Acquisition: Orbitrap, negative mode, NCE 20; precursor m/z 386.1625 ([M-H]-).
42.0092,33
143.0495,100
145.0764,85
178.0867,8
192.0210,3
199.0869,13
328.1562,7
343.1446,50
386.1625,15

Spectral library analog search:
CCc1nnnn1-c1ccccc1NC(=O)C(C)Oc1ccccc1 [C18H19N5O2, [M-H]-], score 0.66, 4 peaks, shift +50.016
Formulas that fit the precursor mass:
C22H21N5O2 (+0.6 ppm), C17H24F3N5S (-1.7 ppm), C16H27Cl2N7 (-1.9 ppm), C10H24F2N9O3P (-2.6 ppm); 41 CHNOPSFCl formulas within 5 ppm
Formula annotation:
C22H21N5O2
Fragment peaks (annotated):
328.1562 C20H18N5-
Single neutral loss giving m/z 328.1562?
C2H2O2
Elucidated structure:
Cc1ccc(-n2nnnc2CNC(=O)COc2ccc3ccccc3c2)cc1C
